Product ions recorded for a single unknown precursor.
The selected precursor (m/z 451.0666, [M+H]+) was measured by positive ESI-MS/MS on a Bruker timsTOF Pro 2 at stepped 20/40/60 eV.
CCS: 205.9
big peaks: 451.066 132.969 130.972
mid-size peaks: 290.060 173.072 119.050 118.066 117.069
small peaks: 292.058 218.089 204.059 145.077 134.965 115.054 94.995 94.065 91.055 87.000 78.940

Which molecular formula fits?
C19H19ClN4O3S2
Tentative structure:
Cc1ccc(-c2nnc(SCC(=O)N(C)Cc3ccc(Cl)s3)n2CC(=O)O)cc1
